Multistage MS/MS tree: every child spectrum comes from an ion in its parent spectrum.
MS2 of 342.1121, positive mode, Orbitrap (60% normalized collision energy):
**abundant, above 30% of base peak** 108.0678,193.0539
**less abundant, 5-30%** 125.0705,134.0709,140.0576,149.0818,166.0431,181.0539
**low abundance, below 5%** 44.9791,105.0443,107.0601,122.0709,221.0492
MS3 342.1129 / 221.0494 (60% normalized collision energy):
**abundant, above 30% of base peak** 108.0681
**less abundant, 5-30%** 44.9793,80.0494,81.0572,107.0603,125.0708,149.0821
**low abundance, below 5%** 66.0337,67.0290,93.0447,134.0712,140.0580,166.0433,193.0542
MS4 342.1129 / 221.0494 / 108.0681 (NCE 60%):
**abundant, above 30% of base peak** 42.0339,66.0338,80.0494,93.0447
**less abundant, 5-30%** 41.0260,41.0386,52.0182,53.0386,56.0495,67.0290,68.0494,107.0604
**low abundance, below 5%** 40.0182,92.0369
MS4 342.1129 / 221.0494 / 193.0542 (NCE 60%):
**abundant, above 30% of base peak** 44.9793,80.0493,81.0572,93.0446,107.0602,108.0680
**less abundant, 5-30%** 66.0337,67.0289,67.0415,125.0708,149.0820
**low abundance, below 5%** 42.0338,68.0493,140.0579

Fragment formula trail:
C15H16N7OS+, minus C6H7N3 gives C9H9N4OS+, minus CO gives C8H9N4S+
{"adduct": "[M+H]+", "formula": "C15H15N7OS", "smiles": "Cc1cc(C)n2nc(SCC(=O)NN=Cc3cccnc3)nc2n1"}
